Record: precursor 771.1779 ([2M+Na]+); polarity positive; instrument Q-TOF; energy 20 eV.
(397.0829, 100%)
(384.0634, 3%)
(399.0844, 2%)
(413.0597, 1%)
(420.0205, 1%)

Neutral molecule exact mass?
374.0936
Give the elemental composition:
C18H18N2O5S
Exercise: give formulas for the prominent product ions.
397.0829 C18H18N2NaO5S+
